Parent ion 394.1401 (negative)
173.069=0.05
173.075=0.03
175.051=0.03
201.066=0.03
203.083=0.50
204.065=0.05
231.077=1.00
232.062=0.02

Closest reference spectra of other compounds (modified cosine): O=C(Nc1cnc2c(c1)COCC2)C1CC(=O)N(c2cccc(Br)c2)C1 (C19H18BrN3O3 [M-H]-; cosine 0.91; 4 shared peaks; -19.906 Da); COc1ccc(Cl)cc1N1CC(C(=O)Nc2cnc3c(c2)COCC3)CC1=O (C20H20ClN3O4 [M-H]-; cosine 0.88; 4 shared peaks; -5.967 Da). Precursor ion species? [M-H]-. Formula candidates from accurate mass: C11H19F2N9O5 (-0.9 ppm), C21H21N3O5 (-1.9 ppm), C14H18FN9O4 (+2.0 ppm), C15H19F2N9S (+5.5 ppm), C19H23ClF5N (+8.8 ppm); 128 CHNOPSFCl formulas within 10 ppm. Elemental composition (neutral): C21H21N3O5. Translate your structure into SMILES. O=C(Nc1cnc2c(c1)COCC2)C1CC(=O)N(c2ccc3c(c2)OCCO3)C1. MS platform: Bruker timsTOF Pro 2. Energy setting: 40 eV. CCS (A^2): 217.4.
